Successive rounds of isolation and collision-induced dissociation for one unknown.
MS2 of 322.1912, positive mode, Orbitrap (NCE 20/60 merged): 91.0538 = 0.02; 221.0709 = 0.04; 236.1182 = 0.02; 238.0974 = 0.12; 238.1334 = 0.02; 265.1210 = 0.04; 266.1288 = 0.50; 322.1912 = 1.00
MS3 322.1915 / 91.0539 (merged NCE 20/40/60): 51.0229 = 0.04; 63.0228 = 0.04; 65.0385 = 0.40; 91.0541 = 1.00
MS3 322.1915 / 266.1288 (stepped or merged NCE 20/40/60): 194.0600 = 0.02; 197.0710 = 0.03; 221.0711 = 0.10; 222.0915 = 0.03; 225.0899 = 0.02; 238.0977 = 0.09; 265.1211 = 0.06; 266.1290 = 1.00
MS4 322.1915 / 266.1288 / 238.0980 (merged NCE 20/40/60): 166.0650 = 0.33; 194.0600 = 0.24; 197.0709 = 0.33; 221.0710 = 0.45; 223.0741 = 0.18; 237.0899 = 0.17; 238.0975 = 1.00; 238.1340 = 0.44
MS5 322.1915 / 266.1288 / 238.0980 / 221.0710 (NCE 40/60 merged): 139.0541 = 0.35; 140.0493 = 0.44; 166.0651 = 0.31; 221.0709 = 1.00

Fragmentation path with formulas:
C20H24N3O+, minus C13H17N3O gives C7H7+
C20H24N3O+, minus C4H8 gives C16H16N3O+, minus C2H4 gives C14H12N3O+, minus H3N gives C14H9N2O+
Adduct: [M+H]+
Formula: C20H23N3O
Smiles: CCCCOc1ccc(-c2c(C#N)c(N)nc3c2CCCC3)cc1
